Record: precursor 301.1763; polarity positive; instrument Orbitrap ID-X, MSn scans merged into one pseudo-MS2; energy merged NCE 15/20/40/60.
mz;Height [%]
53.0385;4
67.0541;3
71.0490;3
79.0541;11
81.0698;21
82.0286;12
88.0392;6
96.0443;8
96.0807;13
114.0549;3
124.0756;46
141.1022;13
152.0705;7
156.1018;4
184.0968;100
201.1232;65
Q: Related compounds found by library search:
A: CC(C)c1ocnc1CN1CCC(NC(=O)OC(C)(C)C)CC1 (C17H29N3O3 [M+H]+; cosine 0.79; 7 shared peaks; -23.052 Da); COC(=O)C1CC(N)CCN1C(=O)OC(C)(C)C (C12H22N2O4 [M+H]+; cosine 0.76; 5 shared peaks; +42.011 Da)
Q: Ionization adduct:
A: [M+H]+
Q: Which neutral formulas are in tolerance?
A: C10H20F4N6 (+1.6 ppm), C14H24N2O5 (+1.7 ppm), C11H25FN2O6 (-2.1 ppm), C17H23F3O (-3.6 ppm), C17H29ClS (+3.9 ppm); 11 CHNOPSFCl formulas within 5 ppm
Q: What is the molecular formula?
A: C14H24N2O5
Q: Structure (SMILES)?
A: COC(=O)C(CC1CCCNC1=O)NC(=O)OC(C)(C)C
